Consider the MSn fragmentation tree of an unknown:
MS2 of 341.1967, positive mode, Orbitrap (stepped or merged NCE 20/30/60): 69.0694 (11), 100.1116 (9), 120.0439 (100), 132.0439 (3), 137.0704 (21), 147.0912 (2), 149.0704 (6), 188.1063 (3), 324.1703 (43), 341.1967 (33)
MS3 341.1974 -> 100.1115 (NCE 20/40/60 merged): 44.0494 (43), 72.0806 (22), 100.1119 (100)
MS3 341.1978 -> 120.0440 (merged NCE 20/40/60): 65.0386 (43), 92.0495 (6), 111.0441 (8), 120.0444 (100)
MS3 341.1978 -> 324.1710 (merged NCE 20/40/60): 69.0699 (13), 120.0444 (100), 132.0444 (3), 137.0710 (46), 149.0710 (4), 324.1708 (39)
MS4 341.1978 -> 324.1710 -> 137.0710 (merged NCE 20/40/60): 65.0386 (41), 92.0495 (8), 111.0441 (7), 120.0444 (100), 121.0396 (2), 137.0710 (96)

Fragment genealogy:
C19H25N4O2+ -(C12H19N3O)-> C7H6NO+
C19H25N4O2+ -(H3N)-> C19H22N3O2+ -(C12H13NO)-> C7H9N2O+
Q: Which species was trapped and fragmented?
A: [M+H]+
Q: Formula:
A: C19H24N4O2
Q: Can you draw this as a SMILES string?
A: c1cc(OCCCCCOc2ccc(C(=N)N)cc2)ccc1C(=N)N
Q: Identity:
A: pentamidine
